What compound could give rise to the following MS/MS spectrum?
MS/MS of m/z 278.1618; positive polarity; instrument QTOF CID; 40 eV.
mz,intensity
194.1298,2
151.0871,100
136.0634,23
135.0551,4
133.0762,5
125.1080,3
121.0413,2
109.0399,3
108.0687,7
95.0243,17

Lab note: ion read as [M+H]+, so M = 278.1618 - 1.0073 = 277.1545 Da.
10 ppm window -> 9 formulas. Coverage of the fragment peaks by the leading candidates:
C10H20FN5O3 -1.8 ppm, 21%
C13H19N5O2 +2.3 ppm, 100%
C11H24N3O3P -3.6 ppm, 21%
C8H20ClN9 +5.4 ppm, 94%
The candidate C13H19N5O2 wins on explained fragment intensity; error +2.3 ppm, RDBE 7.
Proposed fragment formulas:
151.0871 C8H11N2O+, loss of C5H9N3O
135.0551 C7H7N2O+, loss of C6H13N3O
133.0762 C8H9N2+, loss of C5H11N3O2
109.0399 C5H5N2O+, loss of C8H15N3O
108.0687 C6H8N2+, loss of C7H12N3O2
95.0243 C4H3N2O+, loss of C9H17N3O
Possible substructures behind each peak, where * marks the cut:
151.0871 *C(=O)c1c[nH]nc1C(C)(C)C
109.0399 *C(C)c1noc(C)n1
Thus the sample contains 3-tert-butyl-N-[1-(5-methyl-1,2,4-oxadiazol-3-yl)ethyl]-1H-pyrazole-4-carboxamide (C13H19N5O2), drawn as Cc1nc(C(C)NC(=O)c2c[nH]nc2C(C)(C)C)no1.
